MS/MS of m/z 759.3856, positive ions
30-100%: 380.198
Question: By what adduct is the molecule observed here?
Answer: [2M+H]+
Question: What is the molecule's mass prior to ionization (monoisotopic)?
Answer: 379.1896
Question: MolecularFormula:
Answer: C22H25N3O3
Question: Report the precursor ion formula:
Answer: C44H51N6O6+
Question: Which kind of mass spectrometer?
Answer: Bruker timsTOF Pro 2
Question: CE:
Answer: 20 eV
Question: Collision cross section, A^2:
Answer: 276.3
